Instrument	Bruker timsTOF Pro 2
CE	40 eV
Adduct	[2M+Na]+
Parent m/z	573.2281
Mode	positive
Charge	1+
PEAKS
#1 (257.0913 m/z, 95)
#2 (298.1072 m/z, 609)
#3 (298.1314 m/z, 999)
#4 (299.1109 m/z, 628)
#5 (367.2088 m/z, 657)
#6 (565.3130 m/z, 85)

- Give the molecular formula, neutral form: C12H21NO4S
- What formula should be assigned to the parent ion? C24H42N2NaO8S2+
